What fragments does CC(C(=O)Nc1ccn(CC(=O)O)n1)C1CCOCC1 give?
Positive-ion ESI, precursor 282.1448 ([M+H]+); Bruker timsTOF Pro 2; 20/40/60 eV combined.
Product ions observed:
Strong: 83.0497 96.0562 97.0651 141.0916 142.0619. Medium: 95.0861 113.0967 122.0351 220.1091 264.1350 282.1462.
CCS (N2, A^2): 170.6
